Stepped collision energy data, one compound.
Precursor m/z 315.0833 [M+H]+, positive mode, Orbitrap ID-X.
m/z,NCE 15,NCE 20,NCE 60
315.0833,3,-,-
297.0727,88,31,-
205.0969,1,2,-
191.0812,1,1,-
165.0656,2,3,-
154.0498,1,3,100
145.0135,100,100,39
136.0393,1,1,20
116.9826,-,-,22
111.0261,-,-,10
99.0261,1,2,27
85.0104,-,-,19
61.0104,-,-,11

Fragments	297.0727 C13H17N2O2S2+; 145.0135 C6H9S2+; 136.0393 C7H6NO2+; 116.9826 C4H5S2+; 99.0261 C5H7S+; 85.0104 C4H5S+; 61.0104 C2H5S+
Formula	C13H18N2O3S2
Smiles	Cn1cccc(C(=O)NCC2(O)CSCCSC2)c1=O
